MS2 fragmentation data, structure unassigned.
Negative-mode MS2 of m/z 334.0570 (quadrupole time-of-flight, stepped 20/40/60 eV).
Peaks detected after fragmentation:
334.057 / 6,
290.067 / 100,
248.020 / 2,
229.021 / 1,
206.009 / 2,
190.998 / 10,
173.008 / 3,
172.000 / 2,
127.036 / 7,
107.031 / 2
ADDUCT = [M-H]-
PRECURSOR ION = C13H14F2NO5S-
FRAGMENTS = 290.067 C12H14F2NO3S-; 190.998 C7H5F2O2S-; 127.036 C7H5F2-
NEUTRAL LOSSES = CO2 (carbon dioxide) to 290.067
FORMULA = C13H15F2NO5S
RDBE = 6
SMILES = C1COCC(CC(=O)O)N1S(=O)(=O)c1cccc(C(F)F)c1
